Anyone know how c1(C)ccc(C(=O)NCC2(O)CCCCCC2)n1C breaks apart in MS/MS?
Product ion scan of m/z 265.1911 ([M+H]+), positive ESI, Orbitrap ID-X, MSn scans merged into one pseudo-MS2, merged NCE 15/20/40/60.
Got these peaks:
53.0385 28
67.0541 12
94.0650 8
96.0806 2
122.0599 100
247.1807 37
